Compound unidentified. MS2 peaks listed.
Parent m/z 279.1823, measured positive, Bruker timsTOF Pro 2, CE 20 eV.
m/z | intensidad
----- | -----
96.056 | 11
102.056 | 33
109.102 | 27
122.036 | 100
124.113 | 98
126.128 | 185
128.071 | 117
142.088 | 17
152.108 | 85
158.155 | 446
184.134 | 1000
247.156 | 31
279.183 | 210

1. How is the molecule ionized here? [M+H]+
2. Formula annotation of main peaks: 184.134 C10H18NO2+, 158.155 C9H20NO+, 126.128 C8H16N+, 124.113 C8H14N+, 122.036 C5H4N3O+
3. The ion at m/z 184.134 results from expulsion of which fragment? C4H5N3
4. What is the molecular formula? C14H22N4O2
5. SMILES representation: CCCC1(COC)CCCN1C(=O)Nc1cccnn1
